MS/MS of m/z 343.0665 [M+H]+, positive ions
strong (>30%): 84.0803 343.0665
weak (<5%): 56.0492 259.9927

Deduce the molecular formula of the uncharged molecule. C14H19IN2
Unsaturation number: 6
Candidate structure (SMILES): Ic1cccc2c1CCN(C1CCCNC1)C2
Which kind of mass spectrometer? Orbitrap ID-X
Energy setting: 20% (normalized)
